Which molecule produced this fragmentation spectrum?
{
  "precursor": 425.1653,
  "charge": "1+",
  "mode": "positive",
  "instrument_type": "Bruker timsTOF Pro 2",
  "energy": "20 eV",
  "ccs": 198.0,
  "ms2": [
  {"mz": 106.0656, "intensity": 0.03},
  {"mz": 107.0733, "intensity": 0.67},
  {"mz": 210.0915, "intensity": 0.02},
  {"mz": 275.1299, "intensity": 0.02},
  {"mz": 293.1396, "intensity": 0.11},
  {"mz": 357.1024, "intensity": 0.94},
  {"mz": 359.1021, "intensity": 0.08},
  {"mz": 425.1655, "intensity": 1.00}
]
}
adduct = [M+H]+
formula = C22H24N4O3S
groups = amide, aniline nitrogen, sulfonamide, benzene ring, pyrazole
name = N-(1-cyclopentyl-1H-pyrazol-5-yl)-3-[methyl(phenyl)sulfamoyl]benzamide
smiles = CN(c1ccccc1)S(=O)(=O)c1cccc(C(=O)Nc2ccnn2C2CCCC2)c1
